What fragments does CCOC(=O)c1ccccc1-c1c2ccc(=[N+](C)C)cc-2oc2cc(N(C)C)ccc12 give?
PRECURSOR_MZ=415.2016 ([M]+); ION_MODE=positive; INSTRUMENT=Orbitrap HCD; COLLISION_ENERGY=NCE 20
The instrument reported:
119.085|35%
387.171|2%
415.202|100%
